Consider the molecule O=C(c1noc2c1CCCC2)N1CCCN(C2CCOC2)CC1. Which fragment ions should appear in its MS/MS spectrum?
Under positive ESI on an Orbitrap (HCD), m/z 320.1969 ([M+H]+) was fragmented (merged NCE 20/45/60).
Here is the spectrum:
BEGIN PEAKS
    56.049|4 C3H6N+
    58.065|4 C3H8N+
    71.049|5 C4H7O+
    98.096|4 C6H12N+
    100.075|3 C5H10NO+
    108.080|3 C7H10N+
    122.060|5 C7H8NO+
    124.075|6 C7H10NO+
    126.091|9 C7H12NO+
    128.107|4 C7H14NO+
    134.060|3 C8H8NO+
    169.097|4 C8H13N2O2+
    207.113|17 C11H15N2O2+
    233.129|4 C13H17N2O2+
    292.165|4 C15H22N3O3+
    320.197|100 C17H26N3O3+
END PEAKS
